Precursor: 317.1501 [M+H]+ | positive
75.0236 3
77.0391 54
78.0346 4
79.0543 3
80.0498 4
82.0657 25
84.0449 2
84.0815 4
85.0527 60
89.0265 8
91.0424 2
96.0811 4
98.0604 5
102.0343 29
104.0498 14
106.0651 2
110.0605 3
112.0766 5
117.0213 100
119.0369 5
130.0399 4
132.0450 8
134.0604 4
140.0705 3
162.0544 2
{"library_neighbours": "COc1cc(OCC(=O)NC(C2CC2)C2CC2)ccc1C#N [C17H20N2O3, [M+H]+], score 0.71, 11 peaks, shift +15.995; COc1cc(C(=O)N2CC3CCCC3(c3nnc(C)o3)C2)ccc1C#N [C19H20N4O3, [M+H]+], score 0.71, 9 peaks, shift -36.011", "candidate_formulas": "C9H22ClFN6O3 (+0.7 ppm), C17H20N2O4 (+1.6 ppm), C13H27F2O2PS (-2.9 ppm), C13H24F3O3P (+4.1 ppm); 46 CHNOPSFCl formulas within 10 ppm", "formula": "C17H20N2O4", "groups": "amide; methoxy; nitrile; benzene ring; morpholine", "smiles": "COc1cc(OCC(=O)N2CCOCC2C2CC2)ccc1C#N", "instrument": "Bruker timsTOF Pro 2", "collision_energy": "60 eV", "ccs": "184.3"}
